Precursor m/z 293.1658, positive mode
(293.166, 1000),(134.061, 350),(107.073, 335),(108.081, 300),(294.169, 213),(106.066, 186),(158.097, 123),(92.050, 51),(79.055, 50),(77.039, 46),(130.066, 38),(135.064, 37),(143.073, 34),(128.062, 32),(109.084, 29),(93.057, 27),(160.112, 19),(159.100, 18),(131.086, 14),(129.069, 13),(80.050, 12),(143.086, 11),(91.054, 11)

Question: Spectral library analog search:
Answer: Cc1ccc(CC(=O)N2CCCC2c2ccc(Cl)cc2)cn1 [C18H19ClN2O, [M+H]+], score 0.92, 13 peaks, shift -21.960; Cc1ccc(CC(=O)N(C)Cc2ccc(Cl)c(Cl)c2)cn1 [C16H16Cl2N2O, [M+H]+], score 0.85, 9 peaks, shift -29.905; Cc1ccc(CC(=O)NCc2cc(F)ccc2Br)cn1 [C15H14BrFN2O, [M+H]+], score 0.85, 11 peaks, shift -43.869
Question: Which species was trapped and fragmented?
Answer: [M+H]+
Question: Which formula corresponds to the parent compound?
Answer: C19H20N2O
Question: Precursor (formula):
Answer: C19H21N2O+
Question: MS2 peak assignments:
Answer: 158.097 C11H12N+; 134.061 C8H8NO+; 108.081 C7H10N+; 107.073 C7H9N+; 106.066 C7H8N+; 92.050 C6H6N+; 79.055 C6H7+; 77.039 C6H5+
Question: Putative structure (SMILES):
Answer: c12ccccc1CN(C(=O)Cc1ccc(C)nc1)CC21CC1
Question: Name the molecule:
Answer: 1-{2',3'-dihydro-1'H-spiro[cyclopropane-1,4'-isoquinolin]-2'-yl}-2-(6-methylpyridin-3-yl)ethan-1-one
Question: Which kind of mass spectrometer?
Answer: Bruker timsTOF Pro 2
Question: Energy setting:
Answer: 20/40/60 eV combined
Question: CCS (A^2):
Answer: 176.7
